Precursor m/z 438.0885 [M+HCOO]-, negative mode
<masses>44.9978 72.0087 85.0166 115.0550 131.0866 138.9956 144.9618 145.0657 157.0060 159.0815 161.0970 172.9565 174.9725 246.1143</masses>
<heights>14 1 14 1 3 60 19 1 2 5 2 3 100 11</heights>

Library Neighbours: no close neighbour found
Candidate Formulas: C20H21Cl2NO3 (+1.1 ppm), C11H16F5N5O3S (+2.3 ppm), C11H19F3N3O7P (-2.5 ppm); 85 CHNOPSFCl formulas within 5 ppm
Formula: C20H21Cl2NO3
Fragments: 174.9725 C7H5Cl2O-; 144.9618 C6H3Cl2-; 138.9956 C7H4ClO-
Smiles: C1(CNC(=O)C(O)c2cc(Cl)cc(Cl)c2)(c2ccccc2)CCOCC1
Instrument: Orbitrap ID-X
Collision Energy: 60% (normalized)
